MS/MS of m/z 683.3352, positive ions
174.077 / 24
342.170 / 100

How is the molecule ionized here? [2M+H]+. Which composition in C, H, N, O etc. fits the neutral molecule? C20H23NO4. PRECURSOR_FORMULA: C40H47N2O8+. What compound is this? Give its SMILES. CC1CC(C(=O)NC(C)(C)c2ccc3ccccc3c2)OC1C(=O)O. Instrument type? Bruker timsTOF Pro 2. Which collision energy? 20 eV. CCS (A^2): 252.5.
